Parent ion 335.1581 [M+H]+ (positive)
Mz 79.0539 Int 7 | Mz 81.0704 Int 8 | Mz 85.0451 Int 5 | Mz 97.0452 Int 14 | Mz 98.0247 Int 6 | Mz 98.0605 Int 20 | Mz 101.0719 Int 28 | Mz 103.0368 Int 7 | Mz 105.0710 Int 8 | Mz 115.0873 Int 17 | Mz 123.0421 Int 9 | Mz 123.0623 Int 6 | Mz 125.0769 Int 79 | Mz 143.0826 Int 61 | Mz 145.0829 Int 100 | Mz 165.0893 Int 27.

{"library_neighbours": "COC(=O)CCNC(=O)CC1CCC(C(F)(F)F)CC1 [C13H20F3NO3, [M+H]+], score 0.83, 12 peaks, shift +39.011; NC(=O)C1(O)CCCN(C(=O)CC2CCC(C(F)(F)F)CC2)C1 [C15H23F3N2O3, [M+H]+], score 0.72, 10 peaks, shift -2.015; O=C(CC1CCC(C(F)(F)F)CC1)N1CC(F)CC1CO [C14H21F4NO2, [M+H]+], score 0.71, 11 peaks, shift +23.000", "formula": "C15H21F3N2O3", "fragments": "165.0893 C8H12F3+, 145.0829 C8H11F2+, 143.0826 C6H11N2O2+, 123.0421 C5H6F3+, 115.0873 C5H11N2O+, 101.0719 C4H9N2O+, 98.0605 C5H8NO+, 97.0452 C6H6F+", "rdbe": "5", "groups": "amide; imide; trifluoromethyl", "smiles": "CCN(C(=O)CC1CCC(C(F)(F)F)CC1)C1CC(=O)NC1=O", "instrument": "Bruker timsTOF Pro 2", "collision_energy": "40 eV", "ccs": "176.2"}
